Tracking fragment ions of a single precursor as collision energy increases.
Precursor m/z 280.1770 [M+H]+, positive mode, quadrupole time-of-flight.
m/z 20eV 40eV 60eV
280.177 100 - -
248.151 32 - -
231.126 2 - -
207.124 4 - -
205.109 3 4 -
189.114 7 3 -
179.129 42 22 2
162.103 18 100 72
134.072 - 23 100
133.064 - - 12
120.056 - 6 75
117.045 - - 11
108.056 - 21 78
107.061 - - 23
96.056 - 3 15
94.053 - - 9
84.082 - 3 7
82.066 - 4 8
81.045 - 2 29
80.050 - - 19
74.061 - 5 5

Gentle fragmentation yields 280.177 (C13H22N5O2+) as the main ion, while stronger fragmentation makes 134.072 (C7H8N3+) the main ion.
Candidate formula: C13H21N5O2
Inferred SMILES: C(N)(COC)C(=O)NC1CCCN(c2cccnn2)C1
Substance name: 2-amino-3-methoxy-N-[1-(pyridazin-3-yl)piperidin-3-yl]propanamide
